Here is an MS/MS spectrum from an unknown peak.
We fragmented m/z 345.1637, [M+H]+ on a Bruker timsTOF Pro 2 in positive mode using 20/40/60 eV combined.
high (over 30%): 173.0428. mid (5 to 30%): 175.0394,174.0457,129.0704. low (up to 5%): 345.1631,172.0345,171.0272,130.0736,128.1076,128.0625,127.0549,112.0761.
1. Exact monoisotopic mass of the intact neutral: 344.1558
2. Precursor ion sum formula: C19H25N2O2S+
3. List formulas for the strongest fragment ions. 173.0428 C11H9S+; 172.0345 C11H8S+
4. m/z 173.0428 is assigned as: C11H9S+
5. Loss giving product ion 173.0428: C8H16N2O2
6. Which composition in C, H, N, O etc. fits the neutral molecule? C19H24N2O2S
7. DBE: 9
8. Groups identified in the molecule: amide; tertiary amine; benzene ring; morpholine; thiophene
9. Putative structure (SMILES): CC1CN(CC(=O)NC(c2ccccc2)c2cccs2)CC(C)O1
